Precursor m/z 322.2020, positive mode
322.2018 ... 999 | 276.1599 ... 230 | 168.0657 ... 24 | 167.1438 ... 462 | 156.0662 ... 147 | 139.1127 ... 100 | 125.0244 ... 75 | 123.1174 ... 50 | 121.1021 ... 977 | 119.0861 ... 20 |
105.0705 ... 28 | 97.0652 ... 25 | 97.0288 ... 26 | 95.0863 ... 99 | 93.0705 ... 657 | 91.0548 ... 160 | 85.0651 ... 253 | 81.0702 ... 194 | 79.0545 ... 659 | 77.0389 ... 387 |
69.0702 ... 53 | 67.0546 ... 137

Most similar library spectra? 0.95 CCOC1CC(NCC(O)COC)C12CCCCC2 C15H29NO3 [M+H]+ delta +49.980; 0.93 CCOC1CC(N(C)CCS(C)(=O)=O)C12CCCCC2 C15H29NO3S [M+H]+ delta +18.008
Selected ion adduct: [M+H]+
Candidate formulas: C18H27NO4 (+2.2 ppm), C13H28ClN5O2 (+4.9 ppm), C16H24FN5O (-5.5 ppm), C18H28ClN3 (-7.6 ppm), C15H31NO4S (-8.3 ppm); 16 CHNOPSFCl formulas within 10 ppm
Q: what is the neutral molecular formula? C18H27NO4
Which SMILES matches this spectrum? C(C)OC1CC(N(C)Cc2cc(=O)c(O)co2)C12CCCCC2
Instrument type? Bruker timsTOF Pro 2
Energy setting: 20/40/60 eV combined
Collision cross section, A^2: 178.9
